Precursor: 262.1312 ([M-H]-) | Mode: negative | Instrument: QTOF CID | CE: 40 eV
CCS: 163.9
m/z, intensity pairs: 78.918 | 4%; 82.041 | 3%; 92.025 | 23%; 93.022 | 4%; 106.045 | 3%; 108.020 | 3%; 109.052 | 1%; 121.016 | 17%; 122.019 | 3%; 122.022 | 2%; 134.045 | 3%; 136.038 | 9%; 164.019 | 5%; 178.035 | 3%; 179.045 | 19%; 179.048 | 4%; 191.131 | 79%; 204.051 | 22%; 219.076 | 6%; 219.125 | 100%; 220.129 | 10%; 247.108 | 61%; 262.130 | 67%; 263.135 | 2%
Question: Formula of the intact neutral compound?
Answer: C12H17N5O2
Question: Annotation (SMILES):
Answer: Cn1c(=O)[nH]c(=O)c2[nH]c(N3CCCCCC3)nc21
